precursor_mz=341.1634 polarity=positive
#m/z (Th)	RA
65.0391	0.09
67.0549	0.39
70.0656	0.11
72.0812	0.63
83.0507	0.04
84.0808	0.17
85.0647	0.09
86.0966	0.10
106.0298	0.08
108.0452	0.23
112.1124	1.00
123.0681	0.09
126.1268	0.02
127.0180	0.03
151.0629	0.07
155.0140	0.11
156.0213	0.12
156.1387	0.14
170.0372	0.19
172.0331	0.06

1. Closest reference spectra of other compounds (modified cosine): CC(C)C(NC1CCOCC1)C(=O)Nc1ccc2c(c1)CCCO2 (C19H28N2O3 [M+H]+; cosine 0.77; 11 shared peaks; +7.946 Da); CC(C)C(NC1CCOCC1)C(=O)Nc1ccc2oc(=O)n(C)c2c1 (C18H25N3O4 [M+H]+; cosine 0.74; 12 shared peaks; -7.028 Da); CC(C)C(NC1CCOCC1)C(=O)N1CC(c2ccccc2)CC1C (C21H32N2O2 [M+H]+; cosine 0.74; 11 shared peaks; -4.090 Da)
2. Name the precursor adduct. [M+H]+
3. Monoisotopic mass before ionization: 340.1554
4. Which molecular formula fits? C17H25ClN2O3
5. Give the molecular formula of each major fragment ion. 170.0372 C8H9ClNO+; 112.1124 C7H14N+; 108.0452 C6H6NO+; 72.0812 C4H10N+; 67.0549 C5H7+
6. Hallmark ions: 72.0812 = valine immonium
7. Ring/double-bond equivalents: 6
8. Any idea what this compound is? N-(3-chloro-4-methoxyphenyl)-3-methyl-2-[(oxan-4-yl)amino]butanamide
9. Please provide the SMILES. COc1ccc(NC(=O)C(NC2CCOCC2)C(C)C)cc1Cl
10. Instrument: Bruker timsTOF Pro 2
11. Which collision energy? 60 eV
12. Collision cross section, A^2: 189.8
